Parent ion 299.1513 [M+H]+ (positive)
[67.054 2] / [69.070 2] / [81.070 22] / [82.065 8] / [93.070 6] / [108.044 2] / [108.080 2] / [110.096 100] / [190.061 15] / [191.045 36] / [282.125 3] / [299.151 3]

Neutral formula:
C16H18N4O2
Precursor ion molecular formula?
C16H19N4O2+
Top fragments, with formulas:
282.125 C16H16N3O2+, 190.061 C9H8N3O2+, 110.096 C7H12N+, 93.070 C7H9+, 82.065 C5H8N+, 81.070 C6H9+
Compound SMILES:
C1CC2(NC(=O)c3coc(-c4ccccn4)n3)CCCC2N1
Instrument:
Orbitrap ID-X
Energy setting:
NCE 45
